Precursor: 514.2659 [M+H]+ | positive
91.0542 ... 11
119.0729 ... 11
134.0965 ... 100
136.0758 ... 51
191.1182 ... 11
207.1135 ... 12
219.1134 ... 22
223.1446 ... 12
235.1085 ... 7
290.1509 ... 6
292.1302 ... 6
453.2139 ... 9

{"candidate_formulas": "C18H36F5N5O6 (+0.1 ppm), C26H35N5O6 (-0.2 ppm), C19H32F5N9O2 (-2.5 ppm), C15H38ClF2N9O6 (-3.0 ppm), C23H42Cl2F5NO (+4.4 ppm); 98 CHNOPSFCl formulas within 5 ppm", "formula": "C26H35N5O6", "class": "Carboxylic acids and derivatives / Amino acids, peptides, and analogues", "groups": "amide, phenol, alcohol, primary amine, benzene ring", "smiles": "CC(NC(=O)C(N)Cc1ccc(O)cc1)C(=O)NCC(=O)N(C)C(Cc1ccccc1)C(=O)NCCO", "name": "DAMGO", "instrument": "Orbitrap ID-X, MSn scans merged into one pseudo-MS2", "collision_energy": "NCE 20/30/40/60 merged"}
